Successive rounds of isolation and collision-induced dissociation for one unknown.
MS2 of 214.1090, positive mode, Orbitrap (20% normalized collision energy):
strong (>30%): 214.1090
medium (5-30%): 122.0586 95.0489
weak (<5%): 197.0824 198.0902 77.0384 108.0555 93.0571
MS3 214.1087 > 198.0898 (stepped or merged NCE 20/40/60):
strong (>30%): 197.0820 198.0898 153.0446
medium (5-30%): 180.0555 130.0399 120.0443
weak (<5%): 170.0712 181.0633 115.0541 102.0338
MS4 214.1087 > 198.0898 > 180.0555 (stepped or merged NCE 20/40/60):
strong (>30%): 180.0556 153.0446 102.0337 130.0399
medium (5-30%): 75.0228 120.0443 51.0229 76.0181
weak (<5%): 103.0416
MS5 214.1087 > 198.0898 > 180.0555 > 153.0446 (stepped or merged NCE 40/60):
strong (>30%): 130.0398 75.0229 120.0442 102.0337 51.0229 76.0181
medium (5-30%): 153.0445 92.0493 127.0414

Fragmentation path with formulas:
C11H12N5+ -(H2N)-> C11H10N4+ -(H4N)-> C11H6N3+ -(CHN)-> C10H5N2+
What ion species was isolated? [M+H]+. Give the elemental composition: C11H11N5. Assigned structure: Nc1ccc(N=Nc2ccccc2)c(N)n1. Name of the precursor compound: phenazopyridine.
